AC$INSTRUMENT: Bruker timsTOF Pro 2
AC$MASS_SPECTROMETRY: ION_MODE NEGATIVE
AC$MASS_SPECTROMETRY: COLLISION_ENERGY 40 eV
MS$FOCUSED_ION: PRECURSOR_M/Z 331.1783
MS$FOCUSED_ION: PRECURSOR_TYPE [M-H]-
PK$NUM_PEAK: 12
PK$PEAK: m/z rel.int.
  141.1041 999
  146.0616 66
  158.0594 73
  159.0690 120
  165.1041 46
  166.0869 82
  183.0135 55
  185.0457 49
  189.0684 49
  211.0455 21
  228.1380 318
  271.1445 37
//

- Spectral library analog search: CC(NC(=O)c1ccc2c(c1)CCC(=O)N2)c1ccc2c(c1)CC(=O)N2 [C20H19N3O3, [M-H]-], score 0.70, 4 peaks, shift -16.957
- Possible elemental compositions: C12H27F3N4OS (-0.6 ppm), C14H25FN4O4 (-1.2 ppm), C17H24N4O3 (+2.2 ppm), C15H21FN8 (-5.3 ppm); 25 CHNOPSFCl formulas within 10 ppm
- Identify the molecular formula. C17H24N4O3
- Contained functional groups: amide; urea; benzene ring
- Putative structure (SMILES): NC(=O)CN(C(=O)CC(NC(N)=O)c1ccccc1)C1CCCC1
